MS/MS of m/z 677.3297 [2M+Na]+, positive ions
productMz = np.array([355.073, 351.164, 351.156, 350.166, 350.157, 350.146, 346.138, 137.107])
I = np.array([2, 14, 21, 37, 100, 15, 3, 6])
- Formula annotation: C17H21N5O2
- MS2 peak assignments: 137.107 C8H13N2+
- Structure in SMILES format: Cc1cc(C(=O)NCCCn2nc(C)cc2C)c2c(C)noc2n1
- Which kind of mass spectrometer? Bruker timsTOF Pro 2
- Energy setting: 40 eV
- CCS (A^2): 246.5
